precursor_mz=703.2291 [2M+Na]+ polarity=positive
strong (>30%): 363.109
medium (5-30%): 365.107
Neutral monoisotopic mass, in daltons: 340.1190. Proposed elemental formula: C16H21ClN2O4. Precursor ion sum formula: C32H42Cl2N4NaO8+. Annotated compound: 2-{1-[(7-chloro-2,3-dihydro-1,4-benzodioxin-6-yl)methyl]-3-hydroxypiperidin-3-yl}acetamide. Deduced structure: Clc1cc2c(cc1CN1CCCC(O)(CC(N)=O)C1)OCCO2. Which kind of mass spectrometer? Bruker timsTOF Pro 2. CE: 40 eV. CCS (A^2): 245.4.
